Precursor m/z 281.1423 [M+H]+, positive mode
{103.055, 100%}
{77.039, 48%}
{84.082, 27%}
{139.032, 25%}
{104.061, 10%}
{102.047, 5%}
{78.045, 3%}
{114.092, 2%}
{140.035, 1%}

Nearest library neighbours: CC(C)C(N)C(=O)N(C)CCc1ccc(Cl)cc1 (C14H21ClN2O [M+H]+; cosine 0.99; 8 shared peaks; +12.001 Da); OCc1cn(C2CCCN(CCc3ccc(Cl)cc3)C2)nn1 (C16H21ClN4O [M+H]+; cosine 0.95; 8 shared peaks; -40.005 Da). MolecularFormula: C15H21ClN2O. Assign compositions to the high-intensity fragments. 139.032 C8H8Cl+, 103.055 C8H7+, 102.047 C8H6+, 84.082 C5H10N+, 77.039 C6H5+. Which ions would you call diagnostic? 84.082 = tetrahydropyridinium (piperidine type); 77.039 = phenyl. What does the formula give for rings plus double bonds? 6. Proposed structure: CC(c1ccccc1Cl)N(C)C(=O)C1CCCNC1. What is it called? N-[1-(2-chlorophenyl)ethyl]-N-methylpiperidine-3-carboxamide. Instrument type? Bruker timsTOF Pro 2. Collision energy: 60 eV. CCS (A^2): 163.4.
